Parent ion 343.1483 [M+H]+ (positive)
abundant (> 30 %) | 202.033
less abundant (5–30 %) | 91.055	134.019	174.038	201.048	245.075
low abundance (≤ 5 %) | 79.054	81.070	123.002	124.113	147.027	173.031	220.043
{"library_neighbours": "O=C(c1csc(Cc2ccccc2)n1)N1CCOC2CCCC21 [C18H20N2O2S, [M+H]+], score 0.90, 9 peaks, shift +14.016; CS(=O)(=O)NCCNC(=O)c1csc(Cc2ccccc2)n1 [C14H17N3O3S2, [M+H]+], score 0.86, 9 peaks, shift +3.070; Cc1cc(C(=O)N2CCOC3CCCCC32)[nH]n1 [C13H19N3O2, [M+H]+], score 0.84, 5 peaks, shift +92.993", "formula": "C19H22N2O2S", "fragments": "245.075 C13H13N2OS+, 202.033 C11H8NOS+, 201.048 C11H9N2S+, 174.038 C10H8NS+, 91.055 C7H7+", "groups": "amide; benzene ring; thiazole", "smiles": "O=C(c1csc(Cc2ccccc2)n1)N1CCOCC2(CCC2)C1", "instrument": "Bruker timsTOF Pro 2", "collision_energy": "40 eV", "ccs": "183.4"}
